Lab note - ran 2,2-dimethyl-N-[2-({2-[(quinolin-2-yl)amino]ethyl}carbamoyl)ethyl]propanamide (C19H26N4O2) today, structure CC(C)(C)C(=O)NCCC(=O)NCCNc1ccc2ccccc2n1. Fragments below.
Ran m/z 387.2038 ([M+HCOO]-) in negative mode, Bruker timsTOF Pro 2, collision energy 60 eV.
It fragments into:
100.077:22
143.062:100
157.073:2
169.077:4
186.103:15
Ion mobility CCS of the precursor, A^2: 199.1
